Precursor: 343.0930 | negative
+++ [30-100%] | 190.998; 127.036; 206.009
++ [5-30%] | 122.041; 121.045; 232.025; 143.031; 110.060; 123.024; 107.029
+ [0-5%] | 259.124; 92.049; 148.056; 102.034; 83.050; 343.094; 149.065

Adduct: [M-H]-
Candidate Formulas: C13H20F4N2S2 (-0.4 ppm), C15H18F2N2O3S (-1.0 ppm), C12H25ClN2O3S2 (+2.2 ppm), C11H18F2N2O8 (-8.3 ppm); 93 CHNOPSFCl formulas within 10 ppm
Formula: C15H18F2N2O3S
Smiles: Cc1noc(C)c1CC(C)NS(=O)(=O)c1ccc(C(F)F)cc1
Instrument: Bruker timsTOF Pro 2
Collision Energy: 40 eV
Ccs: 183.2
